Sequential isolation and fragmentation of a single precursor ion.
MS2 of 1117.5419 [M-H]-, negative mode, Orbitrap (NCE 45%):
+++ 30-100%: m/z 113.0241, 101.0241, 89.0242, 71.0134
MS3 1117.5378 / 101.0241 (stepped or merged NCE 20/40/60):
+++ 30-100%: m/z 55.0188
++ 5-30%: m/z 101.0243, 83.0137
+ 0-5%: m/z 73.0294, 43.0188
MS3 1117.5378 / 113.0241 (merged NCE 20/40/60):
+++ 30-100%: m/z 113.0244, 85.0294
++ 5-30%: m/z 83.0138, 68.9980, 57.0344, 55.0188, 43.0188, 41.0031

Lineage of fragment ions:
C54H85O24-, minus C50H80O21 gives C4H5O3-
C54H85O24-, minus C49H80O21 gives C5H5O3-
1. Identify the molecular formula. C54H86O24
2. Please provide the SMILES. CC1(C)CCC2(C(=O)OC3OC(CO)C(O)C(O)C3O)CCC3(C)C(=CCC4C5(C)CCC(OC6OC(C(=O)O)C(OC7OC(CO)C(O)C(O)C7O)C(OC7OC(CO)C(O)C(O)C7O)C6O)C(C)(C)C5CCC43C)C2C1
